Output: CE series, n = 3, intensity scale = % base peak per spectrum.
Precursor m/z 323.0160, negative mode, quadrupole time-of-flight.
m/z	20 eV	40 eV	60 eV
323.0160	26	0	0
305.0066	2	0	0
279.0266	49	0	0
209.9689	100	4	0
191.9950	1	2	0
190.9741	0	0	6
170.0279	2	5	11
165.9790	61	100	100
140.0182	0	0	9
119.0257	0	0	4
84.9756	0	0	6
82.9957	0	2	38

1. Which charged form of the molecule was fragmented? [M-H]-
2. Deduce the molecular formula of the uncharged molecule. C13H12N2O4S2
3. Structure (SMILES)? c1(-c2cccs2)nc(C(=O)N2CCOCC2C(=O)O)cs1
